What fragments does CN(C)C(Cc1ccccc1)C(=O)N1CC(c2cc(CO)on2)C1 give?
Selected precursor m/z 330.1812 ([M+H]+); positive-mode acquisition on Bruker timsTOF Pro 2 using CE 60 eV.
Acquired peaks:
# STRONG
133.0894 [C9H11N+],148.1127 [C10H14N+]
# MEDIUM
105.0706 [C8H9+],132.0815 [C9H10N+],91.0546 [C7H7+],104.0623 [C8H8+],118.0661 [C8H8N+]
# WEAK
79.0547 [C6H7+],103.0553 [C8H7+],130.0655 [C9H8N+],77.0387 [C6H5+],147.1047 [C10H13N+]
Collision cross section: 179.9
